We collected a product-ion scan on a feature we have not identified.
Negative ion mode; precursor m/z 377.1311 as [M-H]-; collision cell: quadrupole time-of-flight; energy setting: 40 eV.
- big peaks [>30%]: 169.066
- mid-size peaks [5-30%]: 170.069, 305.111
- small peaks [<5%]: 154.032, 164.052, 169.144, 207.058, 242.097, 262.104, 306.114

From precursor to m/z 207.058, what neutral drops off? C12H10O. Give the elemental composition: C22H19FN2O3. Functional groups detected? amide, benzene ring, aryl fluoride. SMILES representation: c1(C(N)=O)cc(NC(=O)C(C)Oc2ccc(-c3ccccc3)cc2)ccc1F.
